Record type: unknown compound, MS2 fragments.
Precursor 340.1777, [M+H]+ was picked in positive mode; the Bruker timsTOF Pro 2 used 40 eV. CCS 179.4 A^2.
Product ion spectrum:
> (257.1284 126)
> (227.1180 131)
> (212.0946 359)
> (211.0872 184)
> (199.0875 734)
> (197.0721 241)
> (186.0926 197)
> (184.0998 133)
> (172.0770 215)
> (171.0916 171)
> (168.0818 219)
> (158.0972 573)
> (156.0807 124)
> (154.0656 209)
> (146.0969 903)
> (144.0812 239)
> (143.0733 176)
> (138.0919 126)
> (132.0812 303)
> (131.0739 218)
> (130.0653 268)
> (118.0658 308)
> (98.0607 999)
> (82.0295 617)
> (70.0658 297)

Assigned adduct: [M+H]+. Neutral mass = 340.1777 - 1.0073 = 339.1704 Da.
Even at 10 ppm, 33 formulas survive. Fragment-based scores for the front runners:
C15H22FN5O3 -0.7 ppm, 77%
C9H23FN9O2P +2.3 ppm, 85%
C18H21N5O2 +2.6 ppm, 100%
Most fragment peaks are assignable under C18H21N5O2, so it is kept (+2.6 ppm, RDBE 11).
My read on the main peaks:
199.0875 C12H11N2O+, loss of C6H11N3O
158.0972 C11H12N+, loss of C7H10N4O2
146.0969 C10H12N+, loss of C8H10N4O2
132.0812 C9H10N+, loss of C9H12N4O2
130.0653 C9H8N+, loss of C9H14N4O2
118.0658 C8H8N+, loss of C10H14N4O2
98.0607 C5H8NO+, loss of C13H14N4O
82.0295 C4H4NO+, loss of C14H18N4O
70.0658 C4H8N+, loss of C14H14N4O2; pyrrolinium (proline/pyrrolidine immonium)
These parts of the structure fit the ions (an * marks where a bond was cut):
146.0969 *CCC1CN(*)c2ccccc21
132.0812 *CC1CN(*)c2ccccc21
130.0653 *CC1CN(*)c2ccccc21
118.0658 *C1CN(*)c2ccccc21
Answer: 1-{2-[1-(1-methyl-1H-1,2,3-triazole-5-carbonyl)-2,3-dihydro-1H-indol-3-yl]ethyl}pyrrolidin-2-one; C18H21N5O2; Cn1nncc1C(=O)N1CC(CCN2CCCC2=O)c2ccccc21
